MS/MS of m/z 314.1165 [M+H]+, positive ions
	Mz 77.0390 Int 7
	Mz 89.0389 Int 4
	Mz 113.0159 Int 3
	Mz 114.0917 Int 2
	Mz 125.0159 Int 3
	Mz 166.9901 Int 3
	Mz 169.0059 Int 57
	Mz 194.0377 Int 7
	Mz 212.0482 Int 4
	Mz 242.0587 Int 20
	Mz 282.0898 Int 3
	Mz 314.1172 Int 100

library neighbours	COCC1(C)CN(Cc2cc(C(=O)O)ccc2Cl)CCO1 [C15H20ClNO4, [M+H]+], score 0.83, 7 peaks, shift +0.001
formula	C15H20ClNO4
precursor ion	C15H21ClNO4+
smiles	COCC1(C)CN(Cc2c(Cl)cccc2C(=O)O)CCO1
instrument	Bruker timsTOF Pro 2
collision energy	20/40/60 eV combined
ccs	163.0
